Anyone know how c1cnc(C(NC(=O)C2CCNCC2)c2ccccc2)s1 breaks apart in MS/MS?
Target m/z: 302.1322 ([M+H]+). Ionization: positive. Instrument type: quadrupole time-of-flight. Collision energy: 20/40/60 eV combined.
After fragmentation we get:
| peak_mz | relative abundance | annotation |
| :--- | :--- | :--- |
| 84.082 | 7 | C5H10N+ |
| 94.066 | 3 | C6H8N+ |
| 112.076 | 20 | C6H10NO+ |
| 130.066 | 6 | C9H8N+ |
| 173.030 | 26 | C10H7NS+ |
| 174.038 | 100 | C10H8NS+ |
| 191.064 | 7 | C10H11N2S+ |
| 302.132 | 25 | C16H20N3OS+ |
